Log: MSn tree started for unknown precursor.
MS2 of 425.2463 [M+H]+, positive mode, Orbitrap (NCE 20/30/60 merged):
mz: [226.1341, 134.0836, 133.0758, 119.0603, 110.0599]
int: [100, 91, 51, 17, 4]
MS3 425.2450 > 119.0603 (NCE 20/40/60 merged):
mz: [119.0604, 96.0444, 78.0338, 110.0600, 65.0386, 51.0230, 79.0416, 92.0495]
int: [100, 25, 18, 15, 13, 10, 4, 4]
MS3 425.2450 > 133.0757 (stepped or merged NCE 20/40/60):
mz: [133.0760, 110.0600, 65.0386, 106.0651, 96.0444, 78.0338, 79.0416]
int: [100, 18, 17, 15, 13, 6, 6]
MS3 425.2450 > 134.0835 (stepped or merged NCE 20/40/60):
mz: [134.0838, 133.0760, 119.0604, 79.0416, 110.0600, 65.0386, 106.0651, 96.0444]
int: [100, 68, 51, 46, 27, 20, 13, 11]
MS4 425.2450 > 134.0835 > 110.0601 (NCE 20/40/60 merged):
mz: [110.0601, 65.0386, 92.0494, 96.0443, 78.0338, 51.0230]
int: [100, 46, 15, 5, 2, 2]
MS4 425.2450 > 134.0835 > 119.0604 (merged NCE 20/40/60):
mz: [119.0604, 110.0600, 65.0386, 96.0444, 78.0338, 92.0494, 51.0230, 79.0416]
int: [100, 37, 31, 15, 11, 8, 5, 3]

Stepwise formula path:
C26H29N6+ -(C19H22N4)-> C7H7N2+
C26H29N6+ -(C18H20N4)-> C8H9N2+
C26H29N6+ -(C18H19N4)-> C8H10N2+ -(CH3)-> C7H7N2+
1. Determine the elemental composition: C26H28N6
2. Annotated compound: TPEN
3. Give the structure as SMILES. c1ccc(CN(CCN(Cc2ccccn2)Cc2ccccn2)Cc2ccccn2)nc1
